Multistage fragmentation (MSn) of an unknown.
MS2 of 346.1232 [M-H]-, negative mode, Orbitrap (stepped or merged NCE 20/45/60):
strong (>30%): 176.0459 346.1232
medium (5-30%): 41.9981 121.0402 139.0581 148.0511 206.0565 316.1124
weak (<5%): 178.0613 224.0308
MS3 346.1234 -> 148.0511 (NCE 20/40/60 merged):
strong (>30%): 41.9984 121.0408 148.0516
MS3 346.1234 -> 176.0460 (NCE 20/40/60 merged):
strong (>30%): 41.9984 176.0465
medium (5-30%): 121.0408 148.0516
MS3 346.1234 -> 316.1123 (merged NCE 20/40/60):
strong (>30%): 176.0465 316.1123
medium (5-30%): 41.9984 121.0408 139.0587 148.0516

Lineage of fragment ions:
C17H20N3O3S- -(C10H14O2S)-> C7H6N3O-
C17H20N3O3S- -(CH2O)-> C16H18N3O2S-
FORMULA	C17H21N3O3S
SMILES	CS(=O)(=O)C1CCCN(C(=O)c2cnn(-c3ccccc3)c2)CC1
